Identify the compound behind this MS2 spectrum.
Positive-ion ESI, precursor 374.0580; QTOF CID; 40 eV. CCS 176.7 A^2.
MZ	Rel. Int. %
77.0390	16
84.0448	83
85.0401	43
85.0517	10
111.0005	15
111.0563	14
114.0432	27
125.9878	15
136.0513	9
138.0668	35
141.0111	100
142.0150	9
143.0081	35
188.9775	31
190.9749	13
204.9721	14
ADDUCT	[M+H]+
FORMULA	C14H16ClN3O5S
GROUPS	methoxy, sulfonamide, benzene ring, morpholine, aryl chloride
SMILES	COc1ccc(Cl)c(S(=O)(=O)N2CCOC(c3nnc(C)o3)C2)c1
